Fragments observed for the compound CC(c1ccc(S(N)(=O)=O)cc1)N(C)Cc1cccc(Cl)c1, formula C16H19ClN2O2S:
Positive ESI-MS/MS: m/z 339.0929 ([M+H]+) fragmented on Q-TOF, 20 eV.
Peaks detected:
mass	relative abundance	Annotation
120.0811	51	C8H10N+
125.0155	132	C7H6Cl+
156.0578	530	C8H11ClN+
184.0431	999	C8H10NO2S+
339.0926	159	C16H20ClN2O2S+
Ion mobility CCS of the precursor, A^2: 183.9
